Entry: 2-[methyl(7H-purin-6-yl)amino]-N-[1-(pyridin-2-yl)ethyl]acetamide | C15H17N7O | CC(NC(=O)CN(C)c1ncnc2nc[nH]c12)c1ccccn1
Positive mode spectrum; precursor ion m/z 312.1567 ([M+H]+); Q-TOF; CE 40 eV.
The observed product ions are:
106.066 3
121.051 3
135.067 9
162.078 100
190.073 7
